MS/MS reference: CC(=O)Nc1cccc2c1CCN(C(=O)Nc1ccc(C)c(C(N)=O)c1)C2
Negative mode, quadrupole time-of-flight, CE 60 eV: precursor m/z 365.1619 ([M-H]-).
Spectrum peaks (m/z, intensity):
mz = { 104.050,106.066,116.050,129.057,130.064,131.060,143.060,145.077,146.061,147.092,149.073,158.048,160.076,173.070,189.100,189.104 };
intensity = { 0.04,0.35,0.04,0.03,0.04,0.09,0.03,0.15,0.07,0.17,1.00,0.05,0.15,0.03,0.07,0.04 };
CCS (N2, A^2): 183.0
